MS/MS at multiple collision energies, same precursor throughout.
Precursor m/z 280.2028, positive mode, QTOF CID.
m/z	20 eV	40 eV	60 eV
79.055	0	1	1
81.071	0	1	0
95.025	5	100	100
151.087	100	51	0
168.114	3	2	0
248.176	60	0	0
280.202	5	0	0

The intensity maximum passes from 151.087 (C8H11N2O+) at low energy to 95.025 (C4H3N2O+) at high energy.
Adduct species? [M+H]+
What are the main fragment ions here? 248.176 C14H22N3O+, 151.087 C8H11N2O+, 95.025 C4H3N2O+
MolecularFormula: C15H25N3O2
Title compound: N-[1-(1-methoxycyclobutyl)ethyl]-1-(2-methylpropyl)-1H-pyrazole-4-carboxamide
Q: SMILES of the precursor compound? COC1(C(C)NC(=O)c2cnn(CC(C)C)c2)CCC1
